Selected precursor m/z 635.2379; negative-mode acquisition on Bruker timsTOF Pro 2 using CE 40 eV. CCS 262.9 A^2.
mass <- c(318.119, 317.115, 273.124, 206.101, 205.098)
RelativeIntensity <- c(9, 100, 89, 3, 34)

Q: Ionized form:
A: [2M-H]-
Q: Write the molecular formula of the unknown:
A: C16H18N2O5
Q: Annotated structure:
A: O=C(Nc1ccc(NC(=O)C2(C(=O)O)CC2)cc1)C1CCCO1
